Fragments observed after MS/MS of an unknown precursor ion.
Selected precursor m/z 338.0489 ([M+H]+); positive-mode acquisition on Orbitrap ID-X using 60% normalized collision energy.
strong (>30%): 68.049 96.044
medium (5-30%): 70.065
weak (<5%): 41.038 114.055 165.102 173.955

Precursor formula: C14H17BrN3O2+. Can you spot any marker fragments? 70.065 = pyrrolinium (proline/pyrrolidine immonium). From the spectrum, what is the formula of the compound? C14H16BrN3O2. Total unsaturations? 8. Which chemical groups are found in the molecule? tertiary amine; pyridine; pyrrolidine; aryl bromide. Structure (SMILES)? c1cc(OC2CCN(Cc3coc(C)n3)C2)c(Br)cn1.
